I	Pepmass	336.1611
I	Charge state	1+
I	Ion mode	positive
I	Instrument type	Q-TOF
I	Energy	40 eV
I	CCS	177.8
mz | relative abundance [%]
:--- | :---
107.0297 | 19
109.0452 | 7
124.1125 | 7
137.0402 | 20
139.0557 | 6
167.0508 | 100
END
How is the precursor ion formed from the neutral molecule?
[M+H]+
Annotate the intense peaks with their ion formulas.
167.0508 C9H8FO2+, 137.0402 C8H6FO+, 124.1125 C8H14N+, 109.0452 C7H6F+, 107.0297 C7H4F+
Interpret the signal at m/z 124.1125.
C8H14N+
Name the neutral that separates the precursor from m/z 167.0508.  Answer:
C9H15NO2
Identify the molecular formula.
C18H22FNO4
Number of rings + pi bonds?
8
Moieties:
carboxylic acid; amide; methoxy; benzene ring; pyrrolidine; aryl fluoride
Translate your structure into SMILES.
C(OC)c1cc(C(=O)N2C(C(=O)O)CC3CCCCC32)ccc1F
